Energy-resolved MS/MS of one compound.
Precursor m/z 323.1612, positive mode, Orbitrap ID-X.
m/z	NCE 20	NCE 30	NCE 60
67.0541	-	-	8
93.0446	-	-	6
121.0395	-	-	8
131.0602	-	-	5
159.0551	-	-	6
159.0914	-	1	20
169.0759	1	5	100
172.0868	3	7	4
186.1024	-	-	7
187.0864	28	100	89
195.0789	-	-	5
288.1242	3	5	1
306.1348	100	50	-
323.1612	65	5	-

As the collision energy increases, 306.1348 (C17H16N5O+) gives way to 169.0759 (C11H9N2+) as the dominant ion.
1. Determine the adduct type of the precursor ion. [M+H]+
2. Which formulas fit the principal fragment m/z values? 306.1348 C17H16N5O+; 187.0864 C11H11N2O+; 169.0759 C11H9N2+; 159.0914 C10H11N2+
3. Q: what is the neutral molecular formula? C17H18N6O
4. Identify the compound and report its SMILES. NC(=O)c1cnccc1N1CCC(c2nnc3ccccn23)CC1
